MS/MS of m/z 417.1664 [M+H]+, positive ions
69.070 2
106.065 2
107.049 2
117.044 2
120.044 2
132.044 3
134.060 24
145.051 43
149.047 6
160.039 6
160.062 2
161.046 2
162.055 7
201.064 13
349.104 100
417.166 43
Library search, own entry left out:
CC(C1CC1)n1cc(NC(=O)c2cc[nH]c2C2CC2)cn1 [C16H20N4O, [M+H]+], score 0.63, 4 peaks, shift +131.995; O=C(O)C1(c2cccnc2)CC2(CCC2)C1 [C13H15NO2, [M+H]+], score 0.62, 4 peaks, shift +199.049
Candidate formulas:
C21H30ClFO3S (+0.7 ppm), C22H20N6O3 (-1.4 ppm), C30H24S (-1.8 ppm), C16H34Cl2N4S2 (-2.6 ppm); 83 CHNOPSFCl formulas within 5 ppm
Elemental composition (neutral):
C22H20N6O3
Main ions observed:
349.104 C17H13N6O3+; 201.064 C9H7N5O+; 162.055 C9H8NO2+; 160.039 C9H6NO2+; 134.060 C8H8NO+
Lost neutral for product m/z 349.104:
C5H8
Which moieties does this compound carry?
lactam; benzene ring
Predicted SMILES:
O=C1COc2ccccc2N1Cc1nc(-c2ccc3c(c2)nnn3C2CCCC2)no1
MS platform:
Orbitrap ID-X
Which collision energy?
stepped or merged NCE 20/30/60
